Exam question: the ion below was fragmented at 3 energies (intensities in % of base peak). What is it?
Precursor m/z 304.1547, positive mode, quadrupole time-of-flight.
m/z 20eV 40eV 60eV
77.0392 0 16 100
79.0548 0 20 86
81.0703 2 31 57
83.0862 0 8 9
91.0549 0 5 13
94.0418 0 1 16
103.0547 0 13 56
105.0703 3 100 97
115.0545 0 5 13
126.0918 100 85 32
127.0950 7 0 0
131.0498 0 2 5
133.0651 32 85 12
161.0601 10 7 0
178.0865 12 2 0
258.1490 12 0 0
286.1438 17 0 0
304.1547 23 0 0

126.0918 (C7H12NO+) rules the low-energy spectrum, and 77.0392 (C6H5+) rules the high-energy one.
Adduct	[M+H]+
Formula	C17H21NO4
Smiles	O=C(O)C1CCC(NC(=O)C2(Oc3ccccc3)CC2)CC1
